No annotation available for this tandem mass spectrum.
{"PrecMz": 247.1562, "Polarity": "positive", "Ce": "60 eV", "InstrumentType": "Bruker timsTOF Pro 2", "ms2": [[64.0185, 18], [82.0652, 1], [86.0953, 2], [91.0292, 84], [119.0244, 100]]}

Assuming [M+H]+, subtracting the adduct gives 247.1562 - 1.0073 = 246.1489 Da for the neutral.
Candidates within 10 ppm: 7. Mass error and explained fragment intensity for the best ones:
C10H19FN4O2 -1.1 ppm, 1%
C13H18N4O +3.5 ppm, 100%
C8H18F4N4 +8.8 ppm, 50%
Taking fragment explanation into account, C13H18N4O ranks highest (+3.5 ppm; RDBE 7).
Identify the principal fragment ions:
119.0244 C6H3N2O+, loss of C7H16N2
91.0292 C5H3N2+, loss of C8H16N2O
64.0185 C4H2N+, loss of C9H17N3O
Which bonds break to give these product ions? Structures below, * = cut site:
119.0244 *C(=O)c1cc(C#N)c[nH]1
91.0292 *c1cc(C#N)c[nH]1
64.0185 *c1c[nH]c(*)c1
These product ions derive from CCN(CCNC(=O)c1cc(C#N)c[nH]1)C1CC1, molecular formula C13H18N4O.
